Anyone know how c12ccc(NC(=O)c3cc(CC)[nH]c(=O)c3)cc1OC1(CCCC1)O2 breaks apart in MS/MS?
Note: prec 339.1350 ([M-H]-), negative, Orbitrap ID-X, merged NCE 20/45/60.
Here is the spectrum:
94.0657  0.13
122.0607  0.29
149.0113  0.08
150.0191  0.08
216.0665  0.22
339.1350  1.00
